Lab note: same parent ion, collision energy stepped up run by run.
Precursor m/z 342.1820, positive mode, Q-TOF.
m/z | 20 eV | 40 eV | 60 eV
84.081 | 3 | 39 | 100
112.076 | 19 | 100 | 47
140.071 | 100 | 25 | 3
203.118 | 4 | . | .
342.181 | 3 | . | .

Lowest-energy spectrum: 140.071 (C7H10NO2+) on top. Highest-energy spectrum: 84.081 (C5H10N+) on top.
Which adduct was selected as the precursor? [M+H]+. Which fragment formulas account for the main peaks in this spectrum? 140.071 C7H10NO2+; 112.076 C6H10NO+; 84.081 C5H10N+. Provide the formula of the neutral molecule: C19H23N3O3. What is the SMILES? c1cccc2nc(C3CCCCN3C(=O)CN3CCCCC3=O)oc12. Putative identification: 1-{2-[2-(1,3-benzoxazol-2-yl)piperidin-1-yl]-2-oxoethyl}piperidin-2-one.
